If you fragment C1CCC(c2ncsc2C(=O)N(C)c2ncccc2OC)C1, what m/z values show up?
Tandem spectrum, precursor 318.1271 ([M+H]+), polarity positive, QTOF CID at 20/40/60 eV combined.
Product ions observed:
318.1280   1.00 <C16H20N3O2S+> | 257.1292   0.95 | 165.0665   0.18 <C8H9N2O2+> | 78.0348   0.18 <C5H4N+> | 191.0823   0.10 | 213.1030   0.10 | 185.0718   0.09 | 139.0873   0.09 <C7H11N2O+> | 242.1057   0.09 | 180.0480   0.09 <C9H10NOS+> | 91.0548   0.09 | 241.0979   0.08
CCS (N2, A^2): 170.8
